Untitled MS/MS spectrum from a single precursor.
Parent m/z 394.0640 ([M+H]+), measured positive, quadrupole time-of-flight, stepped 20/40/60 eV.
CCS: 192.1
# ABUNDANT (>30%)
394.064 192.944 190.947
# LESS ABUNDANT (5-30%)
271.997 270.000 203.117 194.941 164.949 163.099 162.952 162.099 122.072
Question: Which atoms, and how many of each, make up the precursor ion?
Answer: C17H15Cl2FN5O+
Question: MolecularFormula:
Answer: C17H14Cl2FN5O
Question: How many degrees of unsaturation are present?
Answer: 12
Question: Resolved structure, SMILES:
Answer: c1c(C)nc(C)nc1-n1nc(C)cc1NC(=O)c1cc(F)c(Cl)cc1Cl
